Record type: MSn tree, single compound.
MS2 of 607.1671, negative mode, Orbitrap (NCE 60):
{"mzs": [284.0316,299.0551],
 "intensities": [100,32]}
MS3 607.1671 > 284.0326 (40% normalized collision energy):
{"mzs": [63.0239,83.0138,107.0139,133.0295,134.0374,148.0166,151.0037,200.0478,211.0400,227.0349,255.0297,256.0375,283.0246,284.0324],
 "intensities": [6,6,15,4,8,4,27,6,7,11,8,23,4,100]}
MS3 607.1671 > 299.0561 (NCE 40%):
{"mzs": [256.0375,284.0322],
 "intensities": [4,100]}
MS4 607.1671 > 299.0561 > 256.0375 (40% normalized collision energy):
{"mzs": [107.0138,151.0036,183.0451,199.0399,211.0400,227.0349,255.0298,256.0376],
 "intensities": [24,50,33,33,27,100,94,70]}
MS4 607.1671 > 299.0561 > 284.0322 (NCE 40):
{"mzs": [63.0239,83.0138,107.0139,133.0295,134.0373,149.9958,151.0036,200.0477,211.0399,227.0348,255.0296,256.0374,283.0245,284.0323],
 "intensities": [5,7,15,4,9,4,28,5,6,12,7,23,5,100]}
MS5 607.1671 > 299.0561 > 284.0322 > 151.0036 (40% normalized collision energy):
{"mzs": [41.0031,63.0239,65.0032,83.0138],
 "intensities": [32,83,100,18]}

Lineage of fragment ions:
C28H31O15- -(C13H23O9)-> C15H8O6-
C28H31O15- -(C12H20O9)-> C16H11O6- -(C2H3O)-> C14H8O5-
C28H31O15- -(C12H20O9)-> C16H11O6- -(CH3)-> C15H8O6-
Identify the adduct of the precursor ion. [M-H]-
State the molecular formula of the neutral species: C28H32O15
What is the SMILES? COc1ccc(-c2cc(=O)c3c(O)cc(OC4OC(CO)C(O)C(O)C4OC4OC(C)C(O)C(O)C4O)cc3o2)cc1O
Identify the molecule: Neodiosmin
